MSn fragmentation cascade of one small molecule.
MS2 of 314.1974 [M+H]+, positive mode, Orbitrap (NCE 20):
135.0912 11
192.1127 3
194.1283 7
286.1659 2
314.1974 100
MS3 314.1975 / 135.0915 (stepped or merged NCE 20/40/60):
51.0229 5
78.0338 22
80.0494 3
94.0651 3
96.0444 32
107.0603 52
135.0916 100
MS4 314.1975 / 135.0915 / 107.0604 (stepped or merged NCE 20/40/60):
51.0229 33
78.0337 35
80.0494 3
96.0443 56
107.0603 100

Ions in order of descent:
C17H24N5O+, minus C9H13N3O gives C8H11N2+, minus C2H4 gives C6H7N2+
Formula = C17H23N5O
Smiles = CCOc1cc(N2CCCN(c3ccccn3)CC2)nc(C)n1
Name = 1-(6-ethoxy-2-methylpyrimidin-4-yl)-4-(pyridin-2-yl)-1,4-diazepane
